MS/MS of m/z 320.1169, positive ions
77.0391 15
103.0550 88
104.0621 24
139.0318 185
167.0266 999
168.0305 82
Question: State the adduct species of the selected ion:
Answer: [M+H]+
Question: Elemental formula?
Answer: C16H18ClN3O2
Question: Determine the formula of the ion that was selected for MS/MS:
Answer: C16H19ClN3O2+
Question: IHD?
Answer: 9
Question: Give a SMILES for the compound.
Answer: Cc1noc(C2CCN(C(=O)c3cc(C)c(C)cc3Cl)C2)n1
Question: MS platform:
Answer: Bruker timsTOF Pro 2
Question: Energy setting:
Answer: 40 eV
Question: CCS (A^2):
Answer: 173.6
